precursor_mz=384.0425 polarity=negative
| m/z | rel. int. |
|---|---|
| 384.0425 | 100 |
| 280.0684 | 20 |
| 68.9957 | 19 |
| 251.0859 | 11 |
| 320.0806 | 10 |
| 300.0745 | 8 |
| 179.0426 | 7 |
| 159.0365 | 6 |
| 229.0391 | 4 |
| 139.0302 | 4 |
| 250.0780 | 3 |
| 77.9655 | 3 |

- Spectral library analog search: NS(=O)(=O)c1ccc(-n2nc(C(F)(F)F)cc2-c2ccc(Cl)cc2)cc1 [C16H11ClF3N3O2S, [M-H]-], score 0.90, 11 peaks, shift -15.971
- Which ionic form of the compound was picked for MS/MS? [M-H]-
- Which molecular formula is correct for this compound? C16H11F4N3O2S
- Which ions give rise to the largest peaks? 229.0391 C10H5F4N2-, 159.0365 C9H4FN2-, 139.0302 C9H3N2-, 77.9655 NO2S-, 68.9957 CF3-
- Record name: Mavacoxib
- Structure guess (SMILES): NS(=O)(=O)c1ccc(-n2nc(C(F)(F)F)cc2-c2ccc(F)cc2)cc1
- Instrument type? Orbitrap ID-X, MSn scans merged into one pseudo-MS2
- Which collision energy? merged NCE 20/40/45/60
